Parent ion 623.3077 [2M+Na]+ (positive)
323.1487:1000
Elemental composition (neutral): C16H20N4O2
Instrument: Bruker timsTOF Pro 2
Which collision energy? 20 eV
CCS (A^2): 234.3
